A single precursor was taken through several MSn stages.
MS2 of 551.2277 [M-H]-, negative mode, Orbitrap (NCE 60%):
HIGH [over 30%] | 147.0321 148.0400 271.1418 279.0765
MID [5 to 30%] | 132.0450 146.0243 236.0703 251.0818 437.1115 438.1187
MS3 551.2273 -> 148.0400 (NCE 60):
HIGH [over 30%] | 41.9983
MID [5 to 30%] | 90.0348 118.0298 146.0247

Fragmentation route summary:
C30H30F3N4O3- -(C22H24F3N3O)-> C8H6NO2-
formula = C30H31F3N4O3
class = Anilides
name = DDR1-IN-1
smiles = CCN1CCN(Cc2ccc(C(=O)Nc3ccc(C)c(Oc4ccc5c(c4)CC(=O)N5)c3)cc2C(F)(F)F)CC1
